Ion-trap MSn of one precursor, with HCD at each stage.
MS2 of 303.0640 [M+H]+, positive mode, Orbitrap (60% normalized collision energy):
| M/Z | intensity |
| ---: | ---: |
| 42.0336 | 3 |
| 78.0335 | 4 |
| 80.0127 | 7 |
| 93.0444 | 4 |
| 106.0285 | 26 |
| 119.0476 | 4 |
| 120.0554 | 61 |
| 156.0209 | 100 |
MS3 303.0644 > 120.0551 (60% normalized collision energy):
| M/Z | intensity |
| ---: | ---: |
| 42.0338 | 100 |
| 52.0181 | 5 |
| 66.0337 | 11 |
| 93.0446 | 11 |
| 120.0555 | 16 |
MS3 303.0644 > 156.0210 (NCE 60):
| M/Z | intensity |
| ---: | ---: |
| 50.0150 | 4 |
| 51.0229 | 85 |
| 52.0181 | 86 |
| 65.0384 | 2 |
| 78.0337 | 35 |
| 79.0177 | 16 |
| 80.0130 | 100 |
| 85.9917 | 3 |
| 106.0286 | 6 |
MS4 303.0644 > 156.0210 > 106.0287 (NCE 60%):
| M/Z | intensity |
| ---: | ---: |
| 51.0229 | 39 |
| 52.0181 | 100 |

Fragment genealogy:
C14H12ClN4O2+ -(C8H6ClNO2)-> C6H6N3+
C14H12ClN4O2+ -(C7H5N3O)-> C7H7ClNO+ -(CH3Cl)-> C6H4NO+
Q: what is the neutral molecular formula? C14H11ClN4O2
Can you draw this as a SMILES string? COc1ccc(NC(=O)c2ccc3nccn3n2)cc1Cl
